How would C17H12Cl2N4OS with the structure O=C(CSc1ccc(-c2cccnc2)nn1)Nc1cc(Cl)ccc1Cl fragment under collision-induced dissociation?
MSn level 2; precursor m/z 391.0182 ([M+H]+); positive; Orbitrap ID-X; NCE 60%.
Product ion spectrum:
202.0432		100 C10H8N3S+
175.0324		17
117.0571		14
198.0660		12
160.0214		10
143.0728		8
131.0602		7
169.0633		7
104.0493		6
171.0790		6
174.0372		6
130.0649		4
158.0710		4 C9H8N3+
170.0712		4
204.0589		4 C10H10N3S+
173.0294		4
143.0602		4
230.0382		3 C11H8N3OS+
141.0571		3
173.9871		2 C7H6Cl2N+
